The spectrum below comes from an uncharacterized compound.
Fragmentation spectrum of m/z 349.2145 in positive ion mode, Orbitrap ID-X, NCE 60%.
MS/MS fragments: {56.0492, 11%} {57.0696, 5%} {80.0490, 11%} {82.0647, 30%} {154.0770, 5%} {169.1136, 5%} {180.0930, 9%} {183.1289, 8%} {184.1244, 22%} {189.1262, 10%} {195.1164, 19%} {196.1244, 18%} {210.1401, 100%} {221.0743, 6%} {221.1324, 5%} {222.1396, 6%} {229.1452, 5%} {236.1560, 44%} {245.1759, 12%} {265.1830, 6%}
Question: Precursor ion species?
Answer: [M+H]+
Question: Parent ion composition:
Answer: C17H26FN6O+
Question: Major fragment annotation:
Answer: 236.1560 C13H19FN3+, 210.1401 C11H17FN3+, 196.1244 C10H15FN3+, 184.1244 C9H15FN3+, 82.0647 C5H8N+
Question: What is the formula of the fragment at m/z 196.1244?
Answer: C10H15FN3+
Question: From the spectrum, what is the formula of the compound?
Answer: C17H25FN6O
Question: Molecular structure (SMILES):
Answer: Cc1nc(CN2CCN(c3nc(C(C)(C)C)nc(C)c3F)CC2)no1
